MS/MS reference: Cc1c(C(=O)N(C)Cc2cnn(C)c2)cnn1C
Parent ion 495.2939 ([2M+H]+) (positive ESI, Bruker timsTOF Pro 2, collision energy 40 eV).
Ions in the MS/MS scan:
mz	norm. int.	Annotation
95.0611	18	C5H7N2+
123.0550	100	C6H7N2O+
166.0994	7	C8H12N3O+
248.1514	84	C12H18N5O+
Collision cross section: 219.3
